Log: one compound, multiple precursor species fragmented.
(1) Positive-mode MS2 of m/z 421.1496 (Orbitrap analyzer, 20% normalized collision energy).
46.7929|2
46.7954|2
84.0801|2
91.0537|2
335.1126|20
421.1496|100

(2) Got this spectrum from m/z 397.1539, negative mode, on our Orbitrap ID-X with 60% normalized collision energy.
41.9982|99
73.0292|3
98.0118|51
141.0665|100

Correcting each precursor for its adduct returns 398.1604 from 421.1496 as [M+Na]+; 398.1612 from 397.1539 as [M-H]-.
formula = C19H27ClN2O5
fragments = from the [M+Na]+ precursor, 335.1126 C15H21ClN2NaO3+
smiles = COC(=O)CC(NC(=O)C(NC(=O)OC(C)C)C(C)C)c1ccc(Cl)cc1
name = (S,S)-Valifenalate
